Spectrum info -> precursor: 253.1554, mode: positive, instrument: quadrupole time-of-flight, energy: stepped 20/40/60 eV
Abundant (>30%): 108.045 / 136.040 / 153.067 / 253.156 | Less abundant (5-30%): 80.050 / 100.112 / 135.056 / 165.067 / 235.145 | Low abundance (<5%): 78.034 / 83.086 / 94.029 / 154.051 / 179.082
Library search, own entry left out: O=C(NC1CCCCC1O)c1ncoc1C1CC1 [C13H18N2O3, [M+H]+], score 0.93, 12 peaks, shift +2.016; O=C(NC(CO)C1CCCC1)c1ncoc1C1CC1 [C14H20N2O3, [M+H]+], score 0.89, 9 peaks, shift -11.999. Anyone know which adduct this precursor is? [M+H]+. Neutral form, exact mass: 252.1474. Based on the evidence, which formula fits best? C13H20N2O3. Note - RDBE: 5. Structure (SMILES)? CC(C)(C)C(CO)NC(=O)c1ncoc1C1CC1.
